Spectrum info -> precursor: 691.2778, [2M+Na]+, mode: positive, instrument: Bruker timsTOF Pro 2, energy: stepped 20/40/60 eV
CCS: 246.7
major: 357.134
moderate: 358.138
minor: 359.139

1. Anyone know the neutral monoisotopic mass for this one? 334.1441
2. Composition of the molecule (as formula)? C16H19FN4O3
3. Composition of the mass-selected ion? C32H38F2N8NaO6+
4. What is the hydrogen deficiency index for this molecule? 9
